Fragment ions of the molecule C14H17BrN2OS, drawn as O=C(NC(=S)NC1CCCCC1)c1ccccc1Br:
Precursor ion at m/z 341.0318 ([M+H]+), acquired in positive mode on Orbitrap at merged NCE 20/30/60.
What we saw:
```
341.032 0.06 [C14H18BrN2OS+]
199.970 1.00 [C7H7BrNO+]
182.944 0.55 [C7H4BrO+]
156.964 0.05 [C6H6Br+]
83.085 0.04 [C6H11+]
44.013 0.09 [CH2NO+]
```
